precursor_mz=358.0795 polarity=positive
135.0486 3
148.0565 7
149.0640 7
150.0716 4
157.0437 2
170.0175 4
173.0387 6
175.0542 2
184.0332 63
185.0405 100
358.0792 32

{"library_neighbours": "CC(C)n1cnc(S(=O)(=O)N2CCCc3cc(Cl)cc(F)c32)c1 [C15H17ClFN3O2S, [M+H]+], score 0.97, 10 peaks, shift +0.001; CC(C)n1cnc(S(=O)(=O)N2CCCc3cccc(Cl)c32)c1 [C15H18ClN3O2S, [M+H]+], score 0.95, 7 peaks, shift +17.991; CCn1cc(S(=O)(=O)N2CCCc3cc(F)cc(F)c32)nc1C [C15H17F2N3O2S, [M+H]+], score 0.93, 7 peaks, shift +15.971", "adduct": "[M+H]+", "neutral_mass": "357.0714", "formula": "C15H17ClFN3O2S", "fragments": "170.0175 C8H6ClFN+; 150.0716 C9H9FN+; 148.0565 C9H7FN+", "smiles": "CC(C)n1cnc(S(=O)(=O)N2CCCc3c(Cl)ccc(F)c32)c1", "instrument": "Bruker timsTOF Pro 2", "collision_energy": "20/40/60 eV combined", "ccs": "179.9"}
